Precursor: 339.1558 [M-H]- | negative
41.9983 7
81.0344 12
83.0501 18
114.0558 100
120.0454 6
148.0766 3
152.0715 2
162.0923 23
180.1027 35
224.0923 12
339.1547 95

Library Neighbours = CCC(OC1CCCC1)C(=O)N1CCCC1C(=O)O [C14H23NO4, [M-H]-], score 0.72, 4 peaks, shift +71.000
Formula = C16H24N2O6
Fragments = 224.0923 C11H14NO4-; 180.1027 C10H14NO2-; 162.0923 C10H12NO-; 120.0454 C7H6NO-; 114.0558 C5H8NO2-; 83.0501 C5H7O-; 81.0344 C5H5O-; 41.9983 CNO-
Diagnostic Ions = 41.9983 = cyanate
Smiles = O=C(O)C1CCCN1C(=O)CCCCC(=O)N1CCCC1C(=O)O
Name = Miridesap
Instrument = Orbitrap ID-X, MSn scans merged into one pseudo-MS2
Collision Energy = merged NCE 20/30/40/60
